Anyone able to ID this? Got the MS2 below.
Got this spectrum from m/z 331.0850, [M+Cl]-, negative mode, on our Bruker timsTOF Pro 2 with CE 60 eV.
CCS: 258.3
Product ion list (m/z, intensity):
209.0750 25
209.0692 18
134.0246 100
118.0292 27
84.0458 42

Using [M+Cl]-, the arithmetic 331.0850 - 34.9694 gives 296.1156 Da for M.
Formula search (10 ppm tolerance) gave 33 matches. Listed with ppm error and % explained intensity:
C17H16N2O3 -1.7 ppm, 100%
C11H17N6O2P +1.8 ppm, 100%
C10H13FN8O2 +3.5 ppm, 100%
C10H16N8OS -4.0 ppm, 100%
C13H12N8O +7.4 ppm, 100%
Fragments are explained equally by C17H16N2O3 and C13H12N8O; identified formula C17H16N2O3 (-1.7 ppm, RDBE 11).
Main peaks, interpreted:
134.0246 C7H4NO2-, loss of C10H12ClNO
118.0292 C7H4NO-, loss of C10H12ClNO2
84.0458 C4H6NO-, loss of C13H10ClNO2
The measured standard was 3-cyclopropaneamido-N-(2-hydroxyphenyl)benzamide (C17H16N2O3), SMILES O=C(Nc1ccccc1O)c1cccc(NC(=O)C2CC2)c1.
